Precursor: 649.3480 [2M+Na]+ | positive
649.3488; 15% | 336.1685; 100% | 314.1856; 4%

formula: C18H23N3O2
instrument: Bruker timsTOF Pro 2
collision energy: 20 eV
ccs: 262.1
